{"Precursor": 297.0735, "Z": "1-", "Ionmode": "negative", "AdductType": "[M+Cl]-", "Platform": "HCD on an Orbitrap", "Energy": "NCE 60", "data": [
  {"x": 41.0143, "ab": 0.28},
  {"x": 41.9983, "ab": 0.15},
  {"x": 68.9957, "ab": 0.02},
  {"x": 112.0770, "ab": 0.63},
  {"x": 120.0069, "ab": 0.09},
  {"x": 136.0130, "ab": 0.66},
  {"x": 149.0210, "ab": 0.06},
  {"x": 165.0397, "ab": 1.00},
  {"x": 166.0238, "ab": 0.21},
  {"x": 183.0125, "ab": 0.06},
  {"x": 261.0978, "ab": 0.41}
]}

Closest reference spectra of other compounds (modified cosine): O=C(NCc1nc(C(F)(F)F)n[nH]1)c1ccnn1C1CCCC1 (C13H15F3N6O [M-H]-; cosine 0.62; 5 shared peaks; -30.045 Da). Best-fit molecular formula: C10H13F3N4O. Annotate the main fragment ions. 261.0978 C10H12F3N4O-, 183.0125 C6HF2N4O-, 165.0397 C4H4F3N4-, 136.0130 C3HF3N3-, 112.0770 C6H10NO-, 41.9983 CNO-. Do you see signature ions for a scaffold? 41.9983 = cyanate. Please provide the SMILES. O=C(NCc1nc(C(F)(F)F)n[nH]1)C1CCCC1.
